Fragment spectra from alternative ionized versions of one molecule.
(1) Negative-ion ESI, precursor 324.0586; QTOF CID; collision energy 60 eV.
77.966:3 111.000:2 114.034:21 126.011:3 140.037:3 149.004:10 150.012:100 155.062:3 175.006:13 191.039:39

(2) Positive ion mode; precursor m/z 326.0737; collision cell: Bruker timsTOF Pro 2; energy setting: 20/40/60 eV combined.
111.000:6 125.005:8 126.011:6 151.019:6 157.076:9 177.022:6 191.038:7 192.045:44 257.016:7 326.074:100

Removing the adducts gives 325.0659 from 324.0586 as [M-H]-, 325.0664 from 326.0737 as [M+H]+.
Formula	C14H16ClN3O2S
Fragments	from the [M+H]+ precursor, 257.016 C10H10ClN2O2S+; 191.038 C10H8ClN2+; 177.022 C9H6ClN2+; 157.076 C10H9N2+; 111.000 C6H4Cl+
Smiles	Cc1c(S(=O)(=O)NC2(C)CC2)cnn1-c1ccc(Cl)cc1
